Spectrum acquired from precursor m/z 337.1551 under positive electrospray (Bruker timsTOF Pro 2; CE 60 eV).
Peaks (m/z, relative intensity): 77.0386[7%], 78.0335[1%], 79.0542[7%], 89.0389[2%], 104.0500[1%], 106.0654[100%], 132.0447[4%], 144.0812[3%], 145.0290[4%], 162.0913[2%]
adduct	[M+H]+
neutral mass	336.1474
diagnostic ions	77.0386 = phenyl
formula	C20H20N2O3
rdbe	12
groups	amide, benzene ring, furan
smiles	CCC(=O)Nc1ccccc1CN(C)C(=O)c1cc2ccccc2o1
